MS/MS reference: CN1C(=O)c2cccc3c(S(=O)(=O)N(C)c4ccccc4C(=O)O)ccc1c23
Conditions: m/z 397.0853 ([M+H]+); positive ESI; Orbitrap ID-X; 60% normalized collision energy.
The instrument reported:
m/z:
51.0227, 79.0539, 91.0539, 95.0488, 105.0570, 106.0648, 109.0644, 116.0491, 119.0600, 132.0441, 134.0597, 151.0626, 154.0647, 155.0602, 170.0600, 182.0600, 186.0549, 198.0550, 200.0706
height:
3, 7, 15, 5, 4, 26, 3, 13, 2, 3, 100, 2, 3, 3, 2, 39, 6, 66, 38
annotation:
-, C6H7+, C7H7+, C6H7O+, C7H7N+, C7H8N+, -, C8H6N+, -, C8H6NO+, C8H8NO+, C8H9NO2+, C11H8N+, -, C11H8NO+, C12H8NO+, -, -, -
